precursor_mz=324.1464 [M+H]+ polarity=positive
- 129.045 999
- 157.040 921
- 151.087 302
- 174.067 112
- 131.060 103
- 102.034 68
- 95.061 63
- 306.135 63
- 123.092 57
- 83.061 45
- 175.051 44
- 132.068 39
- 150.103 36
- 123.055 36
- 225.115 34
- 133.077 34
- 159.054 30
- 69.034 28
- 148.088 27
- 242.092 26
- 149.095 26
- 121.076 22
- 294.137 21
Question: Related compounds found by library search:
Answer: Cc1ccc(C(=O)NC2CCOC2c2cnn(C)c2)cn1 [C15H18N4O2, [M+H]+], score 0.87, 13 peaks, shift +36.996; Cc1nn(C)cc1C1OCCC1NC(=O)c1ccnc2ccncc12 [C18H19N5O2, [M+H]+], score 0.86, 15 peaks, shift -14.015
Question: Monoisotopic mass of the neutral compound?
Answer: 323.1382
Question: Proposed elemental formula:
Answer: C17H17N5O2
Question: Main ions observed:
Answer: 306.135 C17H16N5O+, 174.067 C9H8N3O+, 157.040 C9H5N2O+, 151.087 C8H11N2O+, 131.060 C8H7N2+, 129.045 C8H5N2+, 102.034 C7H4N+, 95.061 C5H7N2+
Question: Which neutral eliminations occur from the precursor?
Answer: H2O (water) to 306.135
Question: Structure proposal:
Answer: Cn1nccc1C1OCCC1NC(=O)c1ccnc2ccncc12
Question: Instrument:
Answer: Bruker timsTOF Pro 2
Question: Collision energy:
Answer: 40 eV
Question: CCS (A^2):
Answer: 170.6
